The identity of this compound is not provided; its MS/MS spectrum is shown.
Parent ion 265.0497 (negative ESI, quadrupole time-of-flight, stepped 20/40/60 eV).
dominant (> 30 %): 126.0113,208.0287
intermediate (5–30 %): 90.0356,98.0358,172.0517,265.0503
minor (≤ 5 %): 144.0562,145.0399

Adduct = [M-H]-
Fragments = 126.0113 C6H5ClN-, 98.0358 C3H4N3O-, 90.0356 C6H4N-
Formula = C11H11ClN4O2
Rdbe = 8
Groups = amide, benzene ring, aryl chloride
Smiles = Cn1ncn(CC(=O)Nc2ccccc2Cl)c1=O
